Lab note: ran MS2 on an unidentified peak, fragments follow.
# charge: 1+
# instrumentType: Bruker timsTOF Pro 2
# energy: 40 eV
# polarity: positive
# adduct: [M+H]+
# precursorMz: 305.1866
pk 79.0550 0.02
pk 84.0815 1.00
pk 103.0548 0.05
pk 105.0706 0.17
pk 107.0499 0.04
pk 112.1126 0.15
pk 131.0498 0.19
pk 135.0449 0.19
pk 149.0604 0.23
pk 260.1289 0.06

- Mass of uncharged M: 304.1787
- What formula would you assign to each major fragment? 260.1289 C15H18NO3+; 149.0604 C9H9O2+; 135.0449 C8H7O2+; 131.0498 C9H7O+; 112.1126 C7H14N+; 105.0706 C8H9+; 103.0548 C8H7+; 84.0815 C5H10N+
- What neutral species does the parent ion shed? C2H7N (dimethylamine or ethylamine) to 260.1289
- Formula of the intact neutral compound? C17H24N2O3
- Rings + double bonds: 7
- Which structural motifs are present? carboxylic acid, amide, tertiary amine, benzene ring
- SMILES: CN(C)CC1(NC(=O)CCc2ccc(C(=O)O)cc2)CCC1
